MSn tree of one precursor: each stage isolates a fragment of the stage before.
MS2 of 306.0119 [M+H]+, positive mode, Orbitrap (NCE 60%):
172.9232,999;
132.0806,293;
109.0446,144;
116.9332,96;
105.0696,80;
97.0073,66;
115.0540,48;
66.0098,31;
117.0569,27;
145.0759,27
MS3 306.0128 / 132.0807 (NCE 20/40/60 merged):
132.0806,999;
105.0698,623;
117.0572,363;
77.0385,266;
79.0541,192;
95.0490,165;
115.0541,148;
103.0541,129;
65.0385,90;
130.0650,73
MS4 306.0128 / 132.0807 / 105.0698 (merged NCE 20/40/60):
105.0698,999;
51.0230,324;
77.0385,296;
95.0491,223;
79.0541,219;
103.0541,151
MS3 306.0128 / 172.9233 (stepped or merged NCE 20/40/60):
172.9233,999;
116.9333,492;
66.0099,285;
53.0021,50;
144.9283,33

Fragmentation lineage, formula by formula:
C14H13BrNO2+, minus C5H3BrO2 gives C9H10N+, minus CHN gives C8H9+
C14H13BrNO2+, minus C9H11N gives C5H2BrO2+
FORMULA	C14H12BrNO2
SMILES	O=C(Nc1ccc2c(c1)CCC2)c1ccc(Br)o1
